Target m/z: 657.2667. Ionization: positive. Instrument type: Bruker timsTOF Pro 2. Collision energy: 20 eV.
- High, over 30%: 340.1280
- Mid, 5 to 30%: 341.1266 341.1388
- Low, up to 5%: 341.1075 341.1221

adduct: [2M+Na]+
formula: C16H19N3O4
fragments: 340.1280 C16H19N3NaO4+
